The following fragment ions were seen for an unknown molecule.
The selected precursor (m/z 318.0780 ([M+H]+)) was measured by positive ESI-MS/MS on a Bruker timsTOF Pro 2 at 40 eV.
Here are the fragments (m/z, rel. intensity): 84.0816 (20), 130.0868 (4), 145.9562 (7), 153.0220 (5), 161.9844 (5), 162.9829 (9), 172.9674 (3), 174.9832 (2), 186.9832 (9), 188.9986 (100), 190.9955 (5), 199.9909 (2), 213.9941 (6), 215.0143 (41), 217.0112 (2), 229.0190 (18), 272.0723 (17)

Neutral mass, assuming [M+H]+: 318.0780 - 1.0073 = 317.0707 Da.
60 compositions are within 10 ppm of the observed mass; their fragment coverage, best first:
C13H17Cl2N3O2 +3.0 ppm, 96%
C12H17ClN3O3P +3.5 ppm, 95%
C8H16FN3O7S +4.5 ppm, 95%
Rather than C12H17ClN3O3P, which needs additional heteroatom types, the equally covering C13H17Cl2N3O2 is selected (+3.0 ppm, RDBE 6).
Interpretation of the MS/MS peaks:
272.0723 C12H16Cl2N3+, loss of formic acid (or H2O + CO) (CH2O2)
215.0143 C9H9Cl2N2+, loss of C4H9NO2
188.9986 C7H7Cl2N2+, loss of C6H11NO2
162.9829 C5H5Cl2N2+, loss of C8H13NO2
84.0816 C5H10N+, loss of C8H8Cl2N2O2
Cleavage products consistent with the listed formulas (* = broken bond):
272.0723 *C(CC)N1CCN(c2ncc(Cl)cc2Cl)CC1
215.0143 *CCN(CC*)c1ncc(Cl)cc1Cl
162.9829 *N(*)c1ncc(Cl)cc1Cl
Identified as CCC(C(=O)O)N1CCN(c2ncc(Cl)cc2Cl)CC1 (molecular formula C13H17Cl2N3O2).
